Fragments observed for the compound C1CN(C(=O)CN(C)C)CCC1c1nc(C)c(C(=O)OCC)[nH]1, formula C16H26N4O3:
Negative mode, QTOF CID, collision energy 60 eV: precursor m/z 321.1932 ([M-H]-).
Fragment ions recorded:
- S (above 30% of base peak): 107.061 [C6H7N2-], 162.103 [C9H12N3-], 164.119 [C9H14N3-]
- M (5-30%): 79.029 [C4H3N2-], 120.069 [C7H8N2-], 135.093 [C8H11N2-], 151.051 [C7H7N2O2-], 179.084 [C9H11N2O2-], 234.128 [C12H16N3O2-]
- W (below 5%): 92.049, 133.064, 133.078 [C8H9N2-]
Collision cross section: 199.2
